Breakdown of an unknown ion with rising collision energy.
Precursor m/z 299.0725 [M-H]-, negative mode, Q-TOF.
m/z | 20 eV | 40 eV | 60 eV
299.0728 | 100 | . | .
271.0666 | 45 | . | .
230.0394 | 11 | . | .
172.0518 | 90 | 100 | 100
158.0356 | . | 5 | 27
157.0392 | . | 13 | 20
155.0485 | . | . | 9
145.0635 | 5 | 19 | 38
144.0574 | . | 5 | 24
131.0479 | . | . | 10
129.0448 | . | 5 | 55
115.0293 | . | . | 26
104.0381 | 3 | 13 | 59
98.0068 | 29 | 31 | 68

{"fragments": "144.0574 C8H6N3-; 98.0068 C4H4NS-", "formula": "C13H12N6OS", "smiles": "Cc1ncc(C(=O)Nc2cccc(-n3nnnc3C)c2)s1"}
